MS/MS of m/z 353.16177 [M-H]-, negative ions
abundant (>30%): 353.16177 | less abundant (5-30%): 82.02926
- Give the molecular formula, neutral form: C19H22N4O3
- Which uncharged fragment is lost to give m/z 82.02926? C15H17N3O2
- SMILES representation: Cc1oncc1C(=O)Nc1ccc(NC(=O)C2CC23CCNCC3)cc1
- MS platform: Orbitrap ID-X
- Which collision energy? 20% (normalized)
